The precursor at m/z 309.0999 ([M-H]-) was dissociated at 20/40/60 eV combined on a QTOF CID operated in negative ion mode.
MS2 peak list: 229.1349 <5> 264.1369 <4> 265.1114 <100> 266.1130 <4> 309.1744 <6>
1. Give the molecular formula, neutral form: C15H19ClN2O3
2. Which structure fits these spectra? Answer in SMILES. C(C)(=O)NC1CCCN(Cc2cccc(C(=O)O)c2Cl)C1
